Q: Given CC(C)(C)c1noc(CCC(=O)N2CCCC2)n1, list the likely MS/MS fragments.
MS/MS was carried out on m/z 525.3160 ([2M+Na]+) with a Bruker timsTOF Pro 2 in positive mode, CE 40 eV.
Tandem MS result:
- MAJOR (over 30%): 274.153 [C13H21N3NaO2+]
- MODERATE (5 to 30%): 147.018 [C5H4N2NaO2+] 176.069 218.091 [C11H12N3O2+]
